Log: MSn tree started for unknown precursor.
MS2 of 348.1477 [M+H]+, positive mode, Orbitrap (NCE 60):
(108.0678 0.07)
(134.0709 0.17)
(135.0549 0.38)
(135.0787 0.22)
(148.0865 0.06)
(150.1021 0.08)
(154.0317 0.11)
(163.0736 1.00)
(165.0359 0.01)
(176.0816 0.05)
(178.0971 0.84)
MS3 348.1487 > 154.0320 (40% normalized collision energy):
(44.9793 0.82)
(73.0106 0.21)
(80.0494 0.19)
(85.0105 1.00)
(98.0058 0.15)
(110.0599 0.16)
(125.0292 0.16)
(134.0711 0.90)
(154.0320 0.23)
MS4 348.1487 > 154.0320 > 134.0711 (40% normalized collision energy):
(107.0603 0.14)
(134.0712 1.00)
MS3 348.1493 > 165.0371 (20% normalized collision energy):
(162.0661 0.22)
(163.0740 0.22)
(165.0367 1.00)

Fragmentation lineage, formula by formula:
C16H22N5O2S+ -(C9H14N4O)-> C7H8NOS+
{"formula": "C16H21N5O2S", "smiles": "Cc1ccc(NC(=O)NCc2nc3c(s2)COCC3)c(N(C)C)n1"}
